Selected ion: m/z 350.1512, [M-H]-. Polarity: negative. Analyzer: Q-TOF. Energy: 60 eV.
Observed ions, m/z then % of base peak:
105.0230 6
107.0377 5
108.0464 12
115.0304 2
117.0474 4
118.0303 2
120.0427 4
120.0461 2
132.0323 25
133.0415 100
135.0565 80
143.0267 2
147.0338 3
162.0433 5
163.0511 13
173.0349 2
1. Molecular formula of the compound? C20H21N3O3
2. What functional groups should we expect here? amide; lactam; tertiary amine; benzene ring
3. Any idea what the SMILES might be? c12cccc(NC(=O)C(C)N3CCc4ccccc4C3)c1OCC(=O)N2
4. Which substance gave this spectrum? N-(3-oxo-3,4-dihydro-2H-1,4-benzoxazin-8-yl)-2-(1,2,3,4-tetrahydroisoquinolin-2-yl)propanamide
